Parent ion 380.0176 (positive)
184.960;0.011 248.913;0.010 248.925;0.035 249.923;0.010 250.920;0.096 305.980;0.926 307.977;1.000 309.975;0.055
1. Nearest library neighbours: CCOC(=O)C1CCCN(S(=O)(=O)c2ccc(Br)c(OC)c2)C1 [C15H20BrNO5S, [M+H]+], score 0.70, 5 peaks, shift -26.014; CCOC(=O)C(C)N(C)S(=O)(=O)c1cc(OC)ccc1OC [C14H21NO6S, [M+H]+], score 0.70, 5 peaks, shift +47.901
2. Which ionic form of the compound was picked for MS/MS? [M+H]+
3. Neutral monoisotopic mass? 379.0089
4. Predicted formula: C13H18BrNO5S
5. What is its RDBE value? 5
6. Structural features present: carboxylic acid; methoxy; sulfonamide; benzene ring; aryl bromide
7. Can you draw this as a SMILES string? CCN(CC(C)C(=O)O)S(=O)(=O)c1ccc(Br)c(OC)c1
8. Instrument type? Bruker timsTOF Pro 2
9. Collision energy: 20 eV
10. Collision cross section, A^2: 172.2
